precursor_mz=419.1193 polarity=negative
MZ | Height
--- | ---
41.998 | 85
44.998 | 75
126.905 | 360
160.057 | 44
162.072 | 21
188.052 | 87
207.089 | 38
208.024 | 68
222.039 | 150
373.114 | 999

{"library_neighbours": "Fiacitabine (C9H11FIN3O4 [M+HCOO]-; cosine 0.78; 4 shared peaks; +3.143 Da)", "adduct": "[M+HCOO]-", "neutral_mass": "374.1213", "formula": "C18H19FN4O2S", "fragments": "373.114 C18H18FN4O2S-, 222.039 C11H9FNOS-, 41.998 CNO-", "smiles": "CCc1nn(C)cc1NC(=O)Cn1c(-c2ccc(F)cc2)c(C)sc1=O", "instrument": "Orbitrap ID-X, MSn scans merged into one pseudo-MS2", "collision_energy": "NCE 15/20/40/60 merged"}
